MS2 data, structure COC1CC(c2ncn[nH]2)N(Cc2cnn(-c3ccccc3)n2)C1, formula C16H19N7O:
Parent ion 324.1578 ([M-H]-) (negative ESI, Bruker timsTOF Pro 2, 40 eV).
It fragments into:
strong (>30%): 135.068 [C6H7N4-] 167.094 [C7H11N4O-]
medium (5-30%): 93.021 [C3HN4-] 117.046 133.052 [C6H5N4-] 144.057 [C8H6N3-]
weak (<5%): 92.050 [C6H6N-] 108.056 [C5H6N3-]
